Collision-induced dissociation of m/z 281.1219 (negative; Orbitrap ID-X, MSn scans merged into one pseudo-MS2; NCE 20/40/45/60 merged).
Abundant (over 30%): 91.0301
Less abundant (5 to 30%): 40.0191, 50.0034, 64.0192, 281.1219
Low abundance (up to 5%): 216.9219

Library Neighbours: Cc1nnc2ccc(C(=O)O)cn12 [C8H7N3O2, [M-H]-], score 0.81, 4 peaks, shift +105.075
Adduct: [M-H]-
Formula: C13H16F2N4O
Fragments: 91.0301 C5H3N2-; 64.0192 C4H2N-; 50.0034 C3N-
Rdbe: 7
Smiles: N#Cc1ccc(C(=O)NC2CCN(CC(F)F)CC2)[nH]1
